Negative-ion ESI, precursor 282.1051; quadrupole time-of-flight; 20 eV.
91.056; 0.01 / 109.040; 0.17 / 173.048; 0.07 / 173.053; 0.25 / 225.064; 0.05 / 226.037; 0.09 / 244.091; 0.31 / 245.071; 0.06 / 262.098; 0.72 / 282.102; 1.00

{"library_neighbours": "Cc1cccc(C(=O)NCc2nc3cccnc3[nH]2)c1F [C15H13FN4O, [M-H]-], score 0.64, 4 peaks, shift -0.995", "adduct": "[M-H]-", "formula": "C13H15F2N3O2", "fragments": "262.098 C13H13FN3O2-, 245.071 C13H10FN2O2-, 109.040 C5H5N2O-", "name": "1-[(2,6-difluorophenyl)methyl]pyrrolidine-3,4-dicarboxamide", "smiles": "NC(=O)C1CN(Cc2c(F)cccc2F)CC1C(N)=O"}
